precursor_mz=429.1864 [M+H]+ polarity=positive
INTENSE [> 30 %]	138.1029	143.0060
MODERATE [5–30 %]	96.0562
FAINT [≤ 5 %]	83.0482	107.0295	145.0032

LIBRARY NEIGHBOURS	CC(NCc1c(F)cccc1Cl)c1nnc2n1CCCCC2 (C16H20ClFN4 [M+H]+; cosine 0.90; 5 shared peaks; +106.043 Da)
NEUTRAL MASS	428.1779
FORMULA	C23H26ClFN4O
PRECURSOR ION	C23H27ClFN4O+
RDBE	12
SMILES	CC(NCc1ccc(OCc2c(F)cccc2Cl)cc1)c1nnc2n1CCCCC2
INSTRUMENT	Bruker timsTOF Pro 2
COLLISION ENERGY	60 eV
CCS	196.6
